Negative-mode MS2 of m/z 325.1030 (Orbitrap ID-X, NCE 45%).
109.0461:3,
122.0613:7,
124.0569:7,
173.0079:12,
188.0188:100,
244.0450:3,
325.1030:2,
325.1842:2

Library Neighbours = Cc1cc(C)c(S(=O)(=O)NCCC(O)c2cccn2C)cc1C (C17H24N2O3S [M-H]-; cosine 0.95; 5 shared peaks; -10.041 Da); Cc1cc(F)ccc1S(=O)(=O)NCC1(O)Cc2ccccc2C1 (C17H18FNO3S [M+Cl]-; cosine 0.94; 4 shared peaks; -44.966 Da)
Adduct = [M-H]-
Candidate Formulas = C15H19FN2O3S (+0.7 ppm), C14H21ClF2O4 (+1.9 ppm), C10H20ClFN6OS (+3.3 ppm); 32 CHNOPSFCl formulas within 5 ppm
Formula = C15H19FN2O3S
Smiles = Cc1cc(S(=O)(=O)NCCC(O)c2cccn2C)ccc1F
